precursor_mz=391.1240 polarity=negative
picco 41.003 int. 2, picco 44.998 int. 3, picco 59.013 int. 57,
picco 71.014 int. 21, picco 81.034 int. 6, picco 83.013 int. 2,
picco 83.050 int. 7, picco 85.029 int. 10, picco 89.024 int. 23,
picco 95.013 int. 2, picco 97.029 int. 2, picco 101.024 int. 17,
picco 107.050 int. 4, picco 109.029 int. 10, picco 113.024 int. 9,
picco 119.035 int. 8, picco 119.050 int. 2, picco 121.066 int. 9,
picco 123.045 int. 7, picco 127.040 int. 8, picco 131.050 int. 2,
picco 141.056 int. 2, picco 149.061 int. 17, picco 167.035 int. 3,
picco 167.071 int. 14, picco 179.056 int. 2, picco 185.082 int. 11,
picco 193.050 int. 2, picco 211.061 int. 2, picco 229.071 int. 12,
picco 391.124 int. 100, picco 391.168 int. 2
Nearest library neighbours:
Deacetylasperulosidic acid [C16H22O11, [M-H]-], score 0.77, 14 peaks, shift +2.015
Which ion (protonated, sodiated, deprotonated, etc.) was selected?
[M-H]-
Neutral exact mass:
392.1319
Which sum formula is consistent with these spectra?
C16H24O11
Which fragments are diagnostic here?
113.024 = hexuronic-acid or hexose ring fragment, 59.013 = acetate or sugar cross-ring ion
Compound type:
Prenol lipids
Structural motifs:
carboxylic acid; alcohol; glycoside
Putative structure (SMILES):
OC1CC(C)(O)C2C(OC3OC(CO)C(O)C(O)C3O)OC=C(C(=O)O)C12
So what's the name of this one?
Shanzhiside
Producer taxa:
Gardenia jasminoides, Barleria lupulina, Phlomoides hamosa, Castilleja integra and 3 more
MS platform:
Orbitrap ID-X
Collision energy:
stepped or merged NCE 20/45/60
